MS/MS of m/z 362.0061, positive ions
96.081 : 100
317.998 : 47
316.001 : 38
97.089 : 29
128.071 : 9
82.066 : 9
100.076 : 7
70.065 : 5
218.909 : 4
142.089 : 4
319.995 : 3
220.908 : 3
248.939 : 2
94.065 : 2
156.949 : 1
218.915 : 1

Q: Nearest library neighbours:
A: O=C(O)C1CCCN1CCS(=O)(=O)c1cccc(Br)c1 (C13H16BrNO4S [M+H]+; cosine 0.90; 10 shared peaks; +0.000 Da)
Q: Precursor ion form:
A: [M+H]+
Q: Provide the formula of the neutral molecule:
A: C13H16BrNO4S
Q: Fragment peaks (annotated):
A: 316.001 C12H15BrNO2S+; 97.089 C6H11N+; 96.081 C6H10N+
Q: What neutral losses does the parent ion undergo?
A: CH2O2 (formic acid (or H2O + CO)) to 316.001
Q: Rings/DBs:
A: 6
Q: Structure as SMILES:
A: O=C(O)C1CCCN1CCS(=O)(=O)c1ccc(Br)cc1
Q: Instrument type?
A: Bruker timsTOF Pro 2
Q: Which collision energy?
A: 40 eV
Q: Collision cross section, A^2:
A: 172.8
